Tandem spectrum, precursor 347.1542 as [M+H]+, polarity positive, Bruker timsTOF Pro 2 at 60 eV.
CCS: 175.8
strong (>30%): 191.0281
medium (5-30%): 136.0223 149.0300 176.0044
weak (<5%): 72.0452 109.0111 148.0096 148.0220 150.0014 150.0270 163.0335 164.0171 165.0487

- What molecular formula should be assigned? C17H22N4O2S
- Functional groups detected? urea, benzene ring, piperidine, thiazole
- What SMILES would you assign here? CN(C)C(=O)N1CCC(C(=O)N=c2sc3ccccc3n2C)CC1
